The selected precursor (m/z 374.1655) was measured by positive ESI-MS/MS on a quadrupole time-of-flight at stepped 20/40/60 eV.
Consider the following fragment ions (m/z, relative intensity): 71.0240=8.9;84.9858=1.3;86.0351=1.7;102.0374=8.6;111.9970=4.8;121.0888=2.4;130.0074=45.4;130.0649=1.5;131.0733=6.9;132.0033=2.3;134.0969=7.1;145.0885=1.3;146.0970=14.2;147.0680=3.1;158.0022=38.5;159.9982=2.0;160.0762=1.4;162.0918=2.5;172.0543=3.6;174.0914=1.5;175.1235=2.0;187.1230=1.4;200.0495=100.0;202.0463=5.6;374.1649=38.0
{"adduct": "[M+H]+", "formula": "C18H23N5O2S", "smiles": "CCCn1c(O)nnc1SCC(=O)N(CCC#N)c1cc(C)cc(C)c1"}
